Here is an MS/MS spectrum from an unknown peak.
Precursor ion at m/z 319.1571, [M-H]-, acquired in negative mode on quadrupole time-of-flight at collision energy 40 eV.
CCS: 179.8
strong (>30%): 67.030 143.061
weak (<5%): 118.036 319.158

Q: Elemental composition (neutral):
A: C19H20N4O
Q: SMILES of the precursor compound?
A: CCNCc1ccccc1NC(=O)c1cccc(-n2cccn2)c1
